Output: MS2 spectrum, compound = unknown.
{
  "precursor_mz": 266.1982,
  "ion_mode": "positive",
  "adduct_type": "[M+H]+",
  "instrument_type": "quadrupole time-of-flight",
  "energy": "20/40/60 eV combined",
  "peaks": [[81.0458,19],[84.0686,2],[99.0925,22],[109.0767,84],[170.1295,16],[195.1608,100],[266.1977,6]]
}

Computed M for [M+H]+: 266.1982 - 1.0073 = 265.1909
10 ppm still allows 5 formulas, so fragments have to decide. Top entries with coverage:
C10H24FN5O2 -1.8 ppm, 18%
C13H23N5O +2.5 ppm, 100%
C11H28N3O2P -3.7 ppm, 51%
C12H28ClN3O -4.4 ppm, 0%
C12H27NO5 +7.5 ppm, 0%
Preferred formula C13H23N5O -- +2.5 ppm, RDBE 5, strongest fragment support.
Taking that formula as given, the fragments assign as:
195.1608 C10H19N4+, loss of C3H5NO
170.1295 C8H16N3O+, loss of C5H8N2
109.0767 C6H9N2+, loss of C7H15N3O
99.0925 C5H11N2+, loss of C8H13N3O
81.0458 C4H5N2+, loss of C9H19N3O
Everything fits CCNC(=O)N1CCN(Cc2nccn2CC)CC1, a C13H23N5O molecule.
